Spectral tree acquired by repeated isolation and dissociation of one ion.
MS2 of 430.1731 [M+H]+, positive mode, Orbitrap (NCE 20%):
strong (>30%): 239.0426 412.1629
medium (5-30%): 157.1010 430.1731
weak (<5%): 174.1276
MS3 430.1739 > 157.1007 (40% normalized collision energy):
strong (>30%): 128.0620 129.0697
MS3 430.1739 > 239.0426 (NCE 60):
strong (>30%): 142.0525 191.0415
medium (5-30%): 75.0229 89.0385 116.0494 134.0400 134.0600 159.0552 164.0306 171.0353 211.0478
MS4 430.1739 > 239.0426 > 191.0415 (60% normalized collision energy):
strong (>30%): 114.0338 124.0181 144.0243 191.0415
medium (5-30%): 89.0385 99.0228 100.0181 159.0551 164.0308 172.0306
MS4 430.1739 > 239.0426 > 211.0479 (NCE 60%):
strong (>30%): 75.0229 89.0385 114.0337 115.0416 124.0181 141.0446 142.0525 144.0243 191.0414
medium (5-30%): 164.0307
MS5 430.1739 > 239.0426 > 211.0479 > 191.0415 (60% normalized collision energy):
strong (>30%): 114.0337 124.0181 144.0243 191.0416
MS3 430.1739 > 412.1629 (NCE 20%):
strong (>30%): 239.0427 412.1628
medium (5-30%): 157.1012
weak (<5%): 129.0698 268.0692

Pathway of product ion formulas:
C23H23F3N3O2+ -(C11H10F3N3O2)-> C12H13+
C23H23F3N3O2+ -(C12H17NO)-> C11H6F3N2O+ -(CHFO)-> C10H5F2N2+
C23H23F3N3O2+ -(C12H17NO)-> C11H6F3N2O+ -(CO)-> C10H6F3N2+ -(FH)-> C10H5F2N2+
C23H23F3N3O2+ -(H2O)-> C23H21F3N3O+
1. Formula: C23H22F3N3O2
2. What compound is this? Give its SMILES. FC(F)(F)c1ccn(-c2ccc(C(=O)N3CCC(C(O)c4ccccc4)CC3)cc2)n1
